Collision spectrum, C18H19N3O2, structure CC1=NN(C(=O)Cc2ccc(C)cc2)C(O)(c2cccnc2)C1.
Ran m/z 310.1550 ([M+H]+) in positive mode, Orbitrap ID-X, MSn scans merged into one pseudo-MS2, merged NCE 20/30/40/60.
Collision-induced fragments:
intense	78.0337 [C5H4N+] 105.0697 [C8H9+] 106.0286 [C6H4NO+] 117.0571 [C8H7N+] 160.0868 [C9H10N3+] 178.0974 [C9H12N3O+] 310.1551 [C18H20N3O2+]
moderate	51.0229 65.0384 89.0384 [C7H5+] 90.0463 [C7H6+] 161.0708 [C9H9N2O+]
